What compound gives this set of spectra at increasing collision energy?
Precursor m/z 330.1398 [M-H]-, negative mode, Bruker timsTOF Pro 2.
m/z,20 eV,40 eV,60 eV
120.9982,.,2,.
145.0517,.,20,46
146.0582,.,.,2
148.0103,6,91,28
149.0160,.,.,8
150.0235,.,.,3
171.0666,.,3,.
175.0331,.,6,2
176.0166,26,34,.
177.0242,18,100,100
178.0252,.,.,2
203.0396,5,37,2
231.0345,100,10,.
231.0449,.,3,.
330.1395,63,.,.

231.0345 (C10H7N4OS-) rules the low-energy spectrum, and 177.0242 (C7H5N4S-) rules the high-energy one.
1. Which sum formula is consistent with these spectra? C16H21N5OS
2. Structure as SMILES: CC1CCN(C(=O)C(C)Sc2n[nH]c(-c3ccccn3)n2)CC1
